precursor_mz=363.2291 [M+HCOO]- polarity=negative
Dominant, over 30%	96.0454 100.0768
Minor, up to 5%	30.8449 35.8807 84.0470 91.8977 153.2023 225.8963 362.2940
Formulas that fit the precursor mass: C19H30N2O2 (+0.5 ppm), C16H31FN2O3 (-3.1 ppm), C14H31ClN6 (+3.2 ppm), C18H35ClO2 (-5.2 ppm), C12H27FN8O (+5.4 ppm); 9 CHNOPSFCl formulas within 10 ppm
Formula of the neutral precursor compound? C19H30N2O2
Ion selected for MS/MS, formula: C20H31N2O4-
Unsaturation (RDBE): 6
Structure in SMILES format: CC(NC(=O)CCNC(=O)C(C)(C)C)C(C)(C)c1ccccc1
Instrument: Bruker timsTOF Pro 2
Which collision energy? 60 eV
CCS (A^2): 193.3
